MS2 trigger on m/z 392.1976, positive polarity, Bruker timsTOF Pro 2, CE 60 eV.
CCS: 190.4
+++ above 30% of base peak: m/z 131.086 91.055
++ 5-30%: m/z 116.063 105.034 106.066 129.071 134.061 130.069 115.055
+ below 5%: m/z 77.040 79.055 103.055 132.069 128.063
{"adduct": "[M+H]+", "formula": "C23H25N3O3", "smiles": "c1ccccc1-c1onc(C)c1NC(=O)N(CCO)C1CCCc2ccccc21", "name": "1-(2-hydroxyethyl)-3-(3-methyl-5-phenyl-1,2-oxazol-4-yl)-1-(1,2,3,4-tetrahydronaphthalen-1-yl)urea"}
